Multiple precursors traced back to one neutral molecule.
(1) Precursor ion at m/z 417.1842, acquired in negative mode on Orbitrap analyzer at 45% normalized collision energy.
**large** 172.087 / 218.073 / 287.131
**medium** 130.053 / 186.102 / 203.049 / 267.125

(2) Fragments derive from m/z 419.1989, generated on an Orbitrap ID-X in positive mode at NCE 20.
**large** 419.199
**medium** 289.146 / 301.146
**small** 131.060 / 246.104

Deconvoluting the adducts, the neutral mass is 418.1915 from 417.1842 as [M-H]-, 418.1916 from 419.1989 as [M+H]+.
MolecularFormula:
C23H23FN6O
Annotate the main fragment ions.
from the [M-H]- precursor, 267.125 C15H15N4O-; 172.087 C10H10N3-
Report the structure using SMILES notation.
COc1ccc(-c2ncnc(N3CCN(Cc4nc5ccccc5[nH]4)CC3)c2F)cc1
